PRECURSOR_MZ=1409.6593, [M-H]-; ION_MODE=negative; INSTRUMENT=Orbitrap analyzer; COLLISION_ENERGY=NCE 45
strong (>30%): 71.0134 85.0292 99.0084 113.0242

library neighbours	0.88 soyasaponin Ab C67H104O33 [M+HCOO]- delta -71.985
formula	C66H106O32
class	Prenol lipids / Terpene glycosides
groups	carboxylic acid, ester, alcohol, glycoside
smiles	CC1OC(OC2C(C)OC(OC3C(OC(=O)C45CCC(C)(C)CC4C4=CCC6C7(C)CCC(OC8OC(C(=O)O)C(O)C(O)C8OC8OC(CO)C(O)C(OC9OC(C)C(O)C(O)C9O)C8O)C(C)(CO)C7CCC6(C)C4(C)CC5)OC(CO)C(O)C3O)C(O)C2O)C(O)C(O)C1O
